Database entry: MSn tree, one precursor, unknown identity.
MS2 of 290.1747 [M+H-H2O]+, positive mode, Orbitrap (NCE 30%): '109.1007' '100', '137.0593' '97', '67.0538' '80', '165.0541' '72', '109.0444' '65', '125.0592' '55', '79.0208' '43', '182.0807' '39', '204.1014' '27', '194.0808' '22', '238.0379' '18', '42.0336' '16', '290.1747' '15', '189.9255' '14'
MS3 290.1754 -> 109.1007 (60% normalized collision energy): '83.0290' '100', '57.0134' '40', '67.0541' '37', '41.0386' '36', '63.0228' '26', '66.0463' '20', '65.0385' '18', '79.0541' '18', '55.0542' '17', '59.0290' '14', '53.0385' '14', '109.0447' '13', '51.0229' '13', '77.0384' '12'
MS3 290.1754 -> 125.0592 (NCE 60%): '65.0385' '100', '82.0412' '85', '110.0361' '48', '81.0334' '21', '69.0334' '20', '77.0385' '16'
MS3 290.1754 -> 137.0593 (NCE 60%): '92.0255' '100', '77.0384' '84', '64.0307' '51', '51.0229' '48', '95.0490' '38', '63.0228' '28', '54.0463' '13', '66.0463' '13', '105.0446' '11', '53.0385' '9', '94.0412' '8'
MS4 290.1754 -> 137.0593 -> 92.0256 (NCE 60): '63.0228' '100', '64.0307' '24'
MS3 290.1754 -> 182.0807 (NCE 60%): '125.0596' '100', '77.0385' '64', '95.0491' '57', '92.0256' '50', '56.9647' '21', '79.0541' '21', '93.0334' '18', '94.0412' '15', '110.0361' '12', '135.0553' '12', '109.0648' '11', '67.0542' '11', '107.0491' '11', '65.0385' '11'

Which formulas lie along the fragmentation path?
C17H24NO3+ -(C9H11NO3)-> C8H13+
C17H24NO3+ -(C10H15NO)-> C7H9O2+
C17H24NO3+ -(C9H15NO)-> C8H9O2+ -(C2H5O)-> C6H4O+
C17H24NO3+ -(C8H12)-> C9H12NO3+
Q: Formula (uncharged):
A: C17H25NO4
Q: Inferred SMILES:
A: COc1cccc(OCC(=O)NCC(O)C2CCCCC2)c1
